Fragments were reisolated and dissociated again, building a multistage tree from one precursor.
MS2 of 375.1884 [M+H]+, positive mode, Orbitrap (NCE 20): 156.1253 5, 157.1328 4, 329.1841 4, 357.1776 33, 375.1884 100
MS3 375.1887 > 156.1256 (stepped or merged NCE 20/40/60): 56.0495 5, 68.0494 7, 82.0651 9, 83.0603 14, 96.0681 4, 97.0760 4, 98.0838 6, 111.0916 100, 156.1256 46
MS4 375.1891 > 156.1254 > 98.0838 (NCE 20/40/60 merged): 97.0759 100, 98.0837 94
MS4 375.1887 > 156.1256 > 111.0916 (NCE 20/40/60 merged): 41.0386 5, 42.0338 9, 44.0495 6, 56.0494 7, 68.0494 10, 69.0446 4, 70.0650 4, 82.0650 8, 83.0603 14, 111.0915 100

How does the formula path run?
C18H26F3N2O3+ -(C10H10F3O2)-> C8H16N2O+ -(C3H6O)-> C5H10N2+
C18H26F3N2O3+ -(C10H10F3O2)-> C8H16N2O+ -(C2H5O)-> C6H11N2+
{"formula": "C18H25F3N2O3", "smiles": "CC(O)CN1CCN(C(=O)C(C)(O)c2ccccc2C(F)(F)F)CC1C"}
